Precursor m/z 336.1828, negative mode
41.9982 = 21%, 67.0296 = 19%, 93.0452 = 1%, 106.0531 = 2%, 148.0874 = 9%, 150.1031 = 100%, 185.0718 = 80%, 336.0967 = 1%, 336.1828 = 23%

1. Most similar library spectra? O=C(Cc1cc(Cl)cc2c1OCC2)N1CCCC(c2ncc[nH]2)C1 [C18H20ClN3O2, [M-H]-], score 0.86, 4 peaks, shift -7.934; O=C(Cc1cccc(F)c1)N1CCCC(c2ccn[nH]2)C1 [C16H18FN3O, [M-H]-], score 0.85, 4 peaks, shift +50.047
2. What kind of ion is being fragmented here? [M-H]-
3. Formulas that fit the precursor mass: C15H28FNO6 (0.0 ppm), C11H24F5N5O (-0.1 ppm), C19H23N5O (-0.5 ppm), C19H31NS2 (+0.8 ppm), C16H29F2NO2S (+4.1 ppm); 11 CHNOPSFCl formulas within 5 ppm
4. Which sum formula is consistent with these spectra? C19H23N5O
5. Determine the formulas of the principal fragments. 185.0718 C11H9N2O-, 150.1031 C8H12N3-, 148.0874 C8H10N3-, 67.0296 C3H3N2-, 41.9982 CNO-
6. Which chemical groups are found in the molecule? urea; benzene ring; indole; piperidine; imidazole
7. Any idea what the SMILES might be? O=C(NCCc1c[nH]c2ccccc12)N1CCCCC1c1ncc[nH]1
8. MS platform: Orbitrap ID-X
9. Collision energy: merged NCE 15/20/60
